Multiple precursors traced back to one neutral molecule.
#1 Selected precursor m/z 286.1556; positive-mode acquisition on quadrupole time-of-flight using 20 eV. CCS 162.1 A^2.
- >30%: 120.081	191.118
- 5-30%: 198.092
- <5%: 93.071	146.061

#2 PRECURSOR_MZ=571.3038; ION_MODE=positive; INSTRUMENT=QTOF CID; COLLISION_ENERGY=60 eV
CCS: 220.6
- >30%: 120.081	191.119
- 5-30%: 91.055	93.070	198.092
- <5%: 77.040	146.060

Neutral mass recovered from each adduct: 285.1483 from 286.1556 as [M+H]+; 285.1483 from 571.3038 as [2M+H]+.
Formula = C16H19N3O2
Fragments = from the [M+H]+ precursor, 198.092 C13H12NO+; 191.118 C11H15N2O+; 146.061 C9H8NO+; 120.081 C8H10N+; 93.071 C7H9+
Name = 3-ethyl-1-({4-[(2-oxo-1,2-dihydropyridin-1-yl)methyl]phenyl}methyl)urea
Smiles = CCNC(=O)NCc1ccc(Cn2ccccc2=O)cc1
